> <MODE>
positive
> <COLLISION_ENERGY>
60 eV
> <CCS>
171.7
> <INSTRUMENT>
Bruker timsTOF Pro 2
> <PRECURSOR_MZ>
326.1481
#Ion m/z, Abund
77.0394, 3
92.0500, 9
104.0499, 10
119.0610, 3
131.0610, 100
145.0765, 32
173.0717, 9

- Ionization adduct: [M+H]+
- Formula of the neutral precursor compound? C16H18F3N3O
- Resolved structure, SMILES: O=C(CCc1nc2ccccc2[nH]1)N1CCCC(C(F)(F)F)C1
